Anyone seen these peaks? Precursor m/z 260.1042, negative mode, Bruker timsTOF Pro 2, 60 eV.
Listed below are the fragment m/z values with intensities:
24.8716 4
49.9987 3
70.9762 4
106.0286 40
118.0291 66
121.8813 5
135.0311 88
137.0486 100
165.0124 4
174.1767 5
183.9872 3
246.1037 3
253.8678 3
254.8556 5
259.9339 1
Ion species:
[M-H]-
Deduce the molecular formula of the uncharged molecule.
C13H15N3O3
SMILES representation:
c1(CO)cc(NC(=O)c2cc[nH]n2)ccc1OCC
